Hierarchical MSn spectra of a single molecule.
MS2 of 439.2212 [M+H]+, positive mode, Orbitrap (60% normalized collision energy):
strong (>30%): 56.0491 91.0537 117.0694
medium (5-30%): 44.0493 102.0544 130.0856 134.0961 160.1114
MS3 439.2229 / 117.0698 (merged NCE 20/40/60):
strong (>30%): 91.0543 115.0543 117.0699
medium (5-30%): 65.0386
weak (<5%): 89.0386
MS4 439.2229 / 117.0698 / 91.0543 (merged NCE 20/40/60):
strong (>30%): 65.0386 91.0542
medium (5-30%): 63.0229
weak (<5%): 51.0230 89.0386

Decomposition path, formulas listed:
C25H31N2O5+, minus C16H22N2O5 gives C9H9+, minus C2H2 gives C7H7+
Question: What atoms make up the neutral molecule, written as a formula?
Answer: C25H30N2O5
Question: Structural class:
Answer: Amino acids, peptides, and analogues
Question: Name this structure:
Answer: quinapril
Question: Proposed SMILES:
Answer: CCOC(=O)C(CCc1ccccc1)NC(C)C(=O)N1Cc2ccccc2CC1C(=O)O
